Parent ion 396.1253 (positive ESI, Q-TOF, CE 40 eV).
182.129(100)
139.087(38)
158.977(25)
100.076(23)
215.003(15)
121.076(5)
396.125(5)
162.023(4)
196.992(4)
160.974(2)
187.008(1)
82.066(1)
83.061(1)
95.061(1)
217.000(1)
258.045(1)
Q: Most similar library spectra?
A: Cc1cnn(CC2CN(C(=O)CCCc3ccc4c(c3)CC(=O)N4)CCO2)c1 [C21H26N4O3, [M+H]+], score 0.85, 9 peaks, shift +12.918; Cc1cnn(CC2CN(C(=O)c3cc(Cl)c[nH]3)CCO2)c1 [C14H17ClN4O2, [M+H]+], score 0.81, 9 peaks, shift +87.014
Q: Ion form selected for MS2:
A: [M+H]+
Q: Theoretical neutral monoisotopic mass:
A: 395.1167
Q: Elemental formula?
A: C19H23Cl2N3O2
Q: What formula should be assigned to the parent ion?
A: C19H24Cl2N3O2+
Q: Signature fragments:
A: 100.076 = methylene-morpholinium
Q: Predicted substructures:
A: amide; benzene ring; morpholine; pyrazole; aryl chloride
Q: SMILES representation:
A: Cc1cnn(CC2CN(C(=O)CCCc3ccc(Cl)c(Cl)c3)CCO2)c1
